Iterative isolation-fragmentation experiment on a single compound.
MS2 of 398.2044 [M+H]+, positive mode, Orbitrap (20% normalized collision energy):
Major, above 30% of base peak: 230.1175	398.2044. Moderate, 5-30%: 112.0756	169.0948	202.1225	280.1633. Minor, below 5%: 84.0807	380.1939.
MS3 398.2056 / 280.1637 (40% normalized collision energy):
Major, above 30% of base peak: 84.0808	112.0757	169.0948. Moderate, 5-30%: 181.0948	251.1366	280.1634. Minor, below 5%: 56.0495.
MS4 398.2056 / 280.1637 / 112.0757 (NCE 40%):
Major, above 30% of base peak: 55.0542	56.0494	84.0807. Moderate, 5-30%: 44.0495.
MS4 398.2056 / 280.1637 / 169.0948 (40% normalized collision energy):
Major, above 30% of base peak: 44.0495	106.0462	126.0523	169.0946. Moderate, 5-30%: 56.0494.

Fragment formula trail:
C20H27F3N3O2+, minus C8H6O gives C12H21F3N3O+, minus C6H11F3N2 gives C6H10NO+
C20H27F3N3O2+, minus C8H6O gives C12H21F3N3O+, minus C6H9NO gives C6H12F3N2+
Question: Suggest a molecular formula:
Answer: C20H26F3N3O2
Question: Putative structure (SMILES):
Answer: O=C(Cc1ccccc1)N1CCCC(C(=O)N2CCN(CC(F)(F)F)CC2)C1
